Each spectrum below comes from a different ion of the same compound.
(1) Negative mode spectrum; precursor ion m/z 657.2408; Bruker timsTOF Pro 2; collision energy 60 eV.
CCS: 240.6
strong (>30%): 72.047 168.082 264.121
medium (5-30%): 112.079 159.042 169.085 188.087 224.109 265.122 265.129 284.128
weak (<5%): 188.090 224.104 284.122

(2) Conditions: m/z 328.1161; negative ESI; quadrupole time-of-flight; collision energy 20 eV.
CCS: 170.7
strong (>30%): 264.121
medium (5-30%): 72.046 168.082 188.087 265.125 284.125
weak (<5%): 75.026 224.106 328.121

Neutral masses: 329.1240 from 657.2408 as [2M-H]-, 329.1234 from 328.1161 as [M-H]-.
Question: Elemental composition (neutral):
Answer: C16H18F3NO3
Question: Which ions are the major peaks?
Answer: from the [M-H]- precursor, 284.125 C15H17F3NO-; 264.121 C15H16F2NO-; 188.087 C12H11FN-; 168.082 C12H10N-; 72.046 C3H6NO-
Question: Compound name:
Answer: 2-methyl-2-({2-[2-(trifluoromethyl)phenyl]cyclopentyl}carbamoyl)acetic acid
Question: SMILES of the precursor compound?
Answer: CC(C(=O)O)C(=O)NC1CCCC1c1ccccc1C(F)(F)F
